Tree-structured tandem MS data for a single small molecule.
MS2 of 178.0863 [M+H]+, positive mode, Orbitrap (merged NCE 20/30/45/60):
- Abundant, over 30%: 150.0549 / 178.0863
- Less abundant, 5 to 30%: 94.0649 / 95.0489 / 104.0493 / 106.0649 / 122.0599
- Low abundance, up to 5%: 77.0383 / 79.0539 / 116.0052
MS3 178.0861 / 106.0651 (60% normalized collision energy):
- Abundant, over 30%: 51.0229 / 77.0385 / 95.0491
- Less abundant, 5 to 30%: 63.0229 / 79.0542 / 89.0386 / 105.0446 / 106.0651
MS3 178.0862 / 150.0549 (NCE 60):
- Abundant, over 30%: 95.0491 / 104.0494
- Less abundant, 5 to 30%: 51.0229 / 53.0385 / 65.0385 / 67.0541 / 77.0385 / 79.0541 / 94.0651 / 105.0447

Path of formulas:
C10H12NO2+, minus C3H4O2 gives C7H8N+
C10H12NO2+, minus C2H4 gives C8H8NO2+
Neutral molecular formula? C10H11NO2. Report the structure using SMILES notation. O=C(O)c1ccc2c(c1)CCCN2.
